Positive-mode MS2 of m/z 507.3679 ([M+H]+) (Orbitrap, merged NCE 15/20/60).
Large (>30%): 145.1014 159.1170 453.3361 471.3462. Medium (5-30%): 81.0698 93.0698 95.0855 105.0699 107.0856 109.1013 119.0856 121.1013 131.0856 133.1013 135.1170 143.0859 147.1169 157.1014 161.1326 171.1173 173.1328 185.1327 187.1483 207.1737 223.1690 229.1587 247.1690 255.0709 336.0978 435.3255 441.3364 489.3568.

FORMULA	C30H50O6
SMILES	CC1(C)CC2C3=CCC4C5(C)CCC(O)C(C)(CO)C5CCC4(C)C3(C)CC(O)C2(CO)C(O)C1O
